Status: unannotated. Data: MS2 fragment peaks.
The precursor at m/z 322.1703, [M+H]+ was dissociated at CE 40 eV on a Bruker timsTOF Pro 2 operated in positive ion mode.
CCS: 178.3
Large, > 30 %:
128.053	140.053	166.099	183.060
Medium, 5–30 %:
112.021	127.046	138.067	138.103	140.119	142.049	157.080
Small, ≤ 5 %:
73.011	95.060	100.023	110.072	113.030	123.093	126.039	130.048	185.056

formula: C15H23N5OS
smiles: CCn1nc(C)c(NC(=O)NCC(C)c2nc(C)cs2)c1C
